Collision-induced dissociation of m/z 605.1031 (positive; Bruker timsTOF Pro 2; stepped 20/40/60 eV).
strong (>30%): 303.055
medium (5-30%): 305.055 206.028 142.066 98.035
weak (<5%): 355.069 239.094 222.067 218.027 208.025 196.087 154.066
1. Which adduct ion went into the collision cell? [2M+H]+
2. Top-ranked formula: C13H10N4O3S
3. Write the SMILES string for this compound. O=c1nc(CN2c3cccc4cccc(c34)S2(=O)=O)[nH][nH]1
